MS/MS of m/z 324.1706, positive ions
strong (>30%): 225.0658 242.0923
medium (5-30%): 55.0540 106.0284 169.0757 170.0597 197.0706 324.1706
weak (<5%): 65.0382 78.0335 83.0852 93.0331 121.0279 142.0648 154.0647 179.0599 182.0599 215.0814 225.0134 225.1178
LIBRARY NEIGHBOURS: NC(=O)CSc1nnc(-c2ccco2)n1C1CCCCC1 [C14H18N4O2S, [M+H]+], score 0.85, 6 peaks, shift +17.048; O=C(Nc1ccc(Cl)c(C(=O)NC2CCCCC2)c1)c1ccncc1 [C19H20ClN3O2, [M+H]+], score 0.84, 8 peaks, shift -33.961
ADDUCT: [M+H]+
FORMULA: C19H21N3O2
GROUPS: amide, benzene ring, pyridine
SMILES: O=C(Nc1cccc(C(=O)NC2CCCCC2)c1)c1cccnc1
INSTRUMENT: Orbitrap ID-X
COLLISION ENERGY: stepped or merged NCE 20/30/60
